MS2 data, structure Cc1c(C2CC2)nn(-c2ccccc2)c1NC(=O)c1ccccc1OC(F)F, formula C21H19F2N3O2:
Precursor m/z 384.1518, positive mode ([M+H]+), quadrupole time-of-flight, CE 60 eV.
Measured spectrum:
peak(75.023, 13)(C6H3+) peak(95.030, 100) peak(121.029, 15)(C7H5O2+) peak(123.025, 94) peak(130.066, 5) peak(171.026, 26)(C8H5F2O2+)
Collision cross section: 188.4
